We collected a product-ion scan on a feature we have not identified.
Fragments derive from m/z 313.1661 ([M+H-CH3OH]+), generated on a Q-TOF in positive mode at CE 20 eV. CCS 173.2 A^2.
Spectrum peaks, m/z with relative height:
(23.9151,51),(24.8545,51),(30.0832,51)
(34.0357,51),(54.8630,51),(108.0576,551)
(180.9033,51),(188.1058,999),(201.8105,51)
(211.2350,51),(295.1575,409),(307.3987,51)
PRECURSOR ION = C17H21N4O2+
FRAGMENTS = 295.1575 C17H19N4O+, 188.1058 C12H14NO+, 108.0576 C5H6N3+
FORMULA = C18H24N4O3
RDBE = 9
SMILES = COc1ccc(C(=O)N2CCC(NCc3ncc[nH]3)CC2)c(OC)c1
